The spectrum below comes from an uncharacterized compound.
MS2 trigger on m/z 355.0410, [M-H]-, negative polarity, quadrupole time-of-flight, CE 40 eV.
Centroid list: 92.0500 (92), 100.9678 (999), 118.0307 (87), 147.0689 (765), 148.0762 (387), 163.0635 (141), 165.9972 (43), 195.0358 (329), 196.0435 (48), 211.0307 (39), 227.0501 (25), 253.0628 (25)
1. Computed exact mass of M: 356.0476
2. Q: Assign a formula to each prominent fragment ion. 196.0435 C9H10NO2S-, 148.0762 C9H10NO-, 147.0689 C9H9NO-, 100.9678 CF3S-, 92.0500 C6H6N-
3. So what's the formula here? C12H15F3N2O3S2
4. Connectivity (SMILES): CCC(=O)Nc1ccc(S(=O)(=O)NCCSC(F)(F)F)cc1
